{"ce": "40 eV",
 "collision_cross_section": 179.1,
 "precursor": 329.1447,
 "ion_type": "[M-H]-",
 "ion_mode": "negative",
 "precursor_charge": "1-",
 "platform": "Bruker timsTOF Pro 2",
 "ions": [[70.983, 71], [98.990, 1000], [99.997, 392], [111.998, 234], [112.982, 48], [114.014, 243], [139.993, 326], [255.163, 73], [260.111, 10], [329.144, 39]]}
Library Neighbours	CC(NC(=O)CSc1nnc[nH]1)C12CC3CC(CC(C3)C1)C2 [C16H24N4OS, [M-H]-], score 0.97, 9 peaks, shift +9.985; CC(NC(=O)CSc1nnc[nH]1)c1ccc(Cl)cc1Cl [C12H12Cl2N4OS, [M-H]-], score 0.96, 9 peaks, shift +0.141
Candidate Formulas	C18H28Cl2O (+0.8 ppm), C17H22N4OS (+1.6 ppm), C16H24ClFN2O2 (+2.9 ppm), C13H28ClFN2O2S (-7.4 ppm), C11H22ClF3N6 (-8.1 ppm); 46 CHNOPSFCl formulas within 10 ppm
Formula	C17H22N4OS
Fragments	139.993 C4H2N3OS-, 99.997 C2H2N3S-, 98.990 C4H3OS-
Name	N-(2-benzylcyclohexyl)-2-(4H-1,2,4-triazol-3-ylsulfanyl)acetamide
Smiles	O=C(CSc1nnc[nH]1)NC1CCCCC1Cc1ccccc1
